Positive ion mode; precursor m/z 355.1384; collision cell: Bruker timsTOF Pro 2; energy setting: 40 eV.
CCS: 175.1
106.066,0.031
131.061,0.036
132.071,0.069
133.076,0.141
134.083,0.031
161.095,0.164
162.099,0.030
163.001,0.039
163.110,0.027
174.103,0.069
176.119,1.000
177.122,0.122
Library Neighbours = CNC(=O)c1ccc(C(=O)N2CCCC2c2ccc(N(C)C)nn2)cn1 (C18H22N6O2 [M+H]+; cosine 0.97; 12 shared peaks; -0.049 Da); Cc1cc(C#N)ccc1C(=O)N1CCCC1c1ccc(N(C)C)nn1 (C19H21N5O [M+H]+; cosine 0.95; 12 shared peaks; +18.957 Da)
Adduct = [M+H]+
Neutral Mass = 354.1304
Candidate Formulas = C16H17F3N4O2 (+2.2 ppm), C12H22F4O7 (+2.7 ppm), C21H20ClFN2 (+3.4 ppm), C16H25F3OS2 (+3.5 ppm); 83 CHNOPSFCl formulas within 10 ppm
Formula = C16H17F3N4O2
Fragments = 174.103 C10H12N3+, 163.001 C6H2F3O2+, 133.076 C8H9N2+, 131.061 C8H7N2+
Groups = amide; pyrrolidine; furan; trifluoromethyl
Smiles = CN(C)c1ccc(C2CCCN2C(=O)c2ccoc2C(F)(F)F)nn1
